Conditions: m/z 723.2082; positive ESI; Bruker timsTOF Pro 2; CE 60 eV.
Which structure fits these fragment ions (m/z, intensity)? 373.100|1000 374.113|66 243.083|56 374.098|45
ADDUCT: [2M+Na]+
NEUTRAL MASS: 350.1103
FORMULA: C15H13F3N6O
PRECURSOR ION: C30H26F6N12NaO2+
